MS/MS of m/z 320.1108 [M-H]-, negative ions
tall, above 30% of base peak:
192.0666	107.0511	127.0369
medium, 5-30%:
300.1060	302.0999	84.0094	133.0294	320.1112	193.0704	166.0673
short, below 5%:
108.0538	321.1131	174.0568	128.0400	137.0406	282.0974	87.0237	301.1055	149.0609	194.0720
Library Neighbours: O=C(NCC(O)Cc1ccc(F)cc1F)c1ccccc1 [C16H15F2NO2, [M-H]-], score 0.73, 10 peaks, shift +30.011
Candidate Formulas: C17H17F2NO3 (+1.3 ppm), C9H21F2N3O5S (+3.4 ppm), C7H21ClFN7O2S (+9.6 ppm); 48 CHNOPSFCl formulas within 10 ppm
Formula: C17H17F2NO3
Neutral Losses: H2O (water) to 302.0999; FH (hydrogen fluoride) to 300.1060
Smiles: O=C(Cc1cccc(O)c1)NCC(O)Cc1ccc(F)cc1F
Instrument: Bruker timsTOF Pro 2
Collision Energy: 20/40/60 eV combined
Ccs: 168.3
